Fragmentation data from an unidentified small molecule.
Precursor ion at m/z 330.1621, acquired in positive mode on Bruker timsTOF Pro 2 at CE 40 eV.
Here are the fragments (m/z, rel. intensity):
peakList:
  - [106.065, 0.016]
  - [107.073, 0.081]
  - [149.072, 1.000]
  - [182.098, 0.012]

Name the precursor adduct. [M+H]+
MolecularFormula: C18H20FN3O2
Functional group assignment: urea; benzene ring; pyridine; morpholine; aryl fluoride
Give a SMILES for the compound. Cc1ccc(CNC(=O)N2CCOC(c3cccc(F)c3)C2)cn1
State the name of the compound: 2-(3-fluorophenyl)-N-[(6-methylpyridin-3-yl)methyl]morpholine-4-carboxamide
